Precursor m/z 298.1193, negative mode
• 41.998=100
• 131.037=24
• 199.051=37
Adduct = [M-H]-
Candidate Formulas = C8H21N5O5S (+0.8 ppm), C16H17N3O3 (-1.4 ppm), C11H17F4N3O2 (+3.0 ppm), C11H26ClN3S2 (+3.0 ppm), C11H20F3N3OS (-4.5 ppm); 16 CHNOPSFCl formulas within 5 ppm
Formula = C16H17N3O3
Fragments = 199.051 C11H7N2O2-; 41.998 CNO-
Rdbe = 10
Smiles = Cc1noc(-c2ccccc2)c1NC(=O)C1CCNC(=O)C1
Instrument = Orbitrap ID-X
Collision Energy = 60% (normalized)
